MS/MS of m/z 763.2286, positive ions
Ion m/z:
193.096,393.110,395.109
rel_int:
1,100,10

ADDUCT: [2M+Na]+
NEUTRAL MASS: 370.1199
FORMULA: C16H22N2O6S
SMILES: CC(C)NC(=O)CNC(=O)CCS(=O)(=O)c1ccc2c(c1)OCCO2
INSTRUMENT: Bruker timsTOF Pro 2
COLLISION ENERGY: stepped 20/40/60 eV
CCS: 272.5
